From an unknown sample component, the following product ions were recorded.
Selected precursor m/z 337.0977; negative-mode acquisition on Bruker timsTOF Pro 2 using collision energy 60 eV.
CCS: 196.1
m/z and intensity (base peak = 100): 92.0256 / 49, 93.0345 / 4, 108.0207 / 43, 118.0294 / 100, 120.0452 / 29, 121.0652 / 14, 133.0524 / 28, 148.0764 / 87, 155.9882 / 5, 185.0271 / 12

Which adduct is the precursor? [M-H]-. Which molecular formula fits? C14H18N4O4S. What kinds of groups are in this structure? amide; aniline nitrogen; sulfonamide; benzene ring; pyrazole. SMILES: CCOc1ccc(S(=O)(=O)Nc2cn(CC)nc2C(N)=O)cc1.
